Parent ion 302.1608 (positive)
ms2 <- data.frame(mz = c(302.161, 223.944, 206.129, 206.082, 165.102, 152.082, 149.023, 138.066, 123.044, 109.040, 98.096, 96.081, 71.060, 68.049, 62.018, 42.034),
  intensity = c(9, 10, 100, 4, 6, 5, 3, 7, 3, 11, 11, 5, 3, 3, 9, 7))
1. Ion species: [M+H]+
2. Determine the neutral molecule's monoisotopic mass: 301.1539
3. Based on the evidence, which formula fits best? C15H19N5O2
4. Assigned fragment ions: 42.034 C2H4N+
5. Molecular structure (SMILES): Cn1cnc(N2CCC(COc3cnccn3)CC2)cc1=O
6. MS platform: Orbitrap ID-X, MSn scans merged into one pseudo-MS2
7. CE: stepped or merged NCE 20/30/40/60
